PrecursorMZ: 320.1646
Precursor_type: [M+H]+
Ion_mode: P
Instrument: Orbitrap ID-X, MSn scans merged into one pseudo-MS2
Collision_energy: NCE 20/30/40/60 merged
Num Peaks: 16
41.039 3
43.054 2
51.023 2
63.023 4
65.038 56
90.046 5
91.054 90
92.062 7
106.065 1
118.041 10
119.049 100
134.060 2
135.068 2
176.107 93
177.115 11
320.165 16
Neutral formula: C21H21NO2. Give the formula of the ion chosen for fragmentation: C21H22NO2+. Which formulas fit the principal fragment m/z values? 177.115 C11H15NO+; 176.107 C11H14NO+; 119.049 C8H7O+; 118.041 C8H6O+; 92.062 C7H8+; 91.054 C7H7+; 90.046 C7H6+. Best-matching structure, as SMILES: CCCNC(=O)c1cccc(COc2ccc3ccccc3c2)c1.
